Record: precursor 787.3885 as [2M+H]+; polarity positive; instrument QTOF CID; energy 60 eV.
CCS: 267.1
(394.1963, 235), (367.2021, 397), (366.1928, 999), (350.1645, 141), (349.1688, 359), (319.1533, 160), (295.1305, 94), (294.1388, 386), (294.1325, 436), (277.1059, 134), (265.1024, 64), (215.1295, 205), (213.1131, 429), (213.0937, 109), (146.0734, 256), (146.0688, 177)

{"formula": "C20H23N7O2", "groups": "amide; benzene ring; pyrrolidine", "smiles": "n1nc(C(=O)N2CCCC2c2nc(-c3ccccc3)n[nH]2)cn1CC1(C)COC1"}
